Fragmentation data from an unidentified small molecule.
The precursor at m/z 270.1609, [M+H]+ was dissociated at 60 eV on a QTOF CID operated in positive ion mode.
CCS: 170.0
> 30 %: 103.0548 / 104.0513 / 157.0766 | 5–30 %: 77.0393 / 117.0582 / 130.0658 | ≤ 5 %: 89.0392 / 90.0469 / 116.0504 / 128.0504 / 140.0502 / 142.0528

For [M+H]+ the neutral molecule weighs 270.1609 - 1.0073 = 269.1536.
We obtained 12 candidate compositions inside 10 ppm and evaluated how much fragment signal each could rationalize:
C13H20FN3O2 -1.2 ppm, 70%
C16H19N3O +3.0 ppm, 85%
C9H16FN9 +8.7 ppm, 84%
On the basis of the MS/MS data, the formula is C16H19N3O (+3.0 ppm; 9 rings and double bonds).
Assigned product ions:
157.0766 C10H9N2+, loss of C6H11NO
77.0393 C6H5+, loss of C10H15N3O; phenyl
Correct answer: O=C(NCc1ncc(-c2ccccc2)[nH]1)C1CCCC1 with formula C16H19N3O
